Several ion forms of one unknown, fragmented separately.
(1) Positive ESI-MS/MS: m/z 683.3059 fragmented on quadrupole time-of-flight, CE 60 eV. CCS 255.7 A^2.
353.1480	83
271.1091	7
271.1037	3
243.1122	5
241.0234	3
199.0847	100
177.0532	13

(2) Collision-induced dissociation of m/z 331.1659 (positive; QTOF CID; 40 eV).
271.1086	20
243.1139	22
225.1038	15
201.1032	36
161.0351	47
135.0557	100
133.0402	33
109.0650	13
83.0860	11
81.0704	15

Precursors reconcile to 330.1583 from 683.3059 as [2M+Na]+; 330.1586 from 331.1659 as [M+H]+.
Question: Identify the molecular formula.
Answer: C18H22N2O4
Question: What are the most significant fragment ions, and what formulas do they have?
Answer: from the [M+H]+ precursor, 243.1139 C14H15N2O2+; 201.1032 C12H13N2O+; 161.0351 C8H5N2O2+; 135.0557 C7H7N2O+; 133.0402 C7H5N2O+
Question: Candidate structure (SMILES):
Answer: CC(C)Oc1ccc(C#N)cc1NC(=O)CC1(C(=O)O)CCCC1
Question: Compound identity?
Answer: 1-({[5-cyano-2-(propan-2-yloxy)phenyl]carbamoyl}methyl)cyclopentane-1-carboxylic acid
